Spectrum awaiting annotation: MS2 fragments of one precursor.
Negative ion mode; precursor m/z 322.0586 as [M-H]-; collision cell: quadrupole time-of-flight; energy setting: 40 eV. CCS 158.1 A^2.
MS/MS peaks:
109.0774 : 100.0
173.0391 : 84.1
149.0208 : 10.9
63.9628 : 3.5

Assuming [M-H]-, subtracting the adduct gives 322.0586 + 1.0073 = 323.0659 Da for the neutral.
Mass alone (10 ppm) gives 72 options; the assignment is C10H12F3N5O2S, error -1.6 ppm, RDBE 6.
Interpreting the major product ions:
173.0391 C6H9N2O2S-, loss of C4H2F3N3
109.0774 C6H9N2-, loss of C4H2F3N3O2S
63.9628 O2S-, loss of C10H11F3N5
Parts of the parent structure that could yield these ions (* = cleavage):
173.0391 *S(=O)(=O)c1cn(CC)c(C)n1
109.0774 *c1cn(CC)c(C)n1
Confirmed: CCn1cc(S(=O)(=O)Nc2c[nH]nc2C(F)(F)F)nc1C (C10H12F3N5O2S).
